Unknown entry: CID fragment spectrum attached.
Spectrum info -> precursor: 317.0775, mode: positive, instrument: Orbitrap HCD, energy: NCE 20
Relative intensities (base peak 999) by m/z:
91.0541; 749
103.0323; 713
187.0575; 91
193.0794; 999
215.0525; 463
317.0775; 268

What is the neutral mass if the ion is [M+H]+? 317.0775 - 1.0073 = 316.0702 Da.
Only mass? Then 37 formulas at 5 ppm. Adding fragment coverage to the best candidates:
C16H16N2OS2 -0.6 ppm, 100%
C13H14F2N2O3S +2.9 ppm, 100%
C9H13FN8S2 +4.3 ppm, 85%
Candidate C16H16N2OS2 preferred (-0.6 ppm, RDBE 10); candidates such as C13H14F2N2O3S achieve the same coverage only with more heteroatom kinds.
Reading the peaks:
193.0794 C10H13N2S+, loss of C6H4OS
103.0323 C3H7N2S+, loss of C13H10OS
91.0541 C7H7+, loss of C9H10N2OS2; benzyl/tropylium
Solution: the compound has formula C16H16N2OS2 and SMILES O=C(Cc1cccs1)N1CCN=C1SCc1ccccc1.
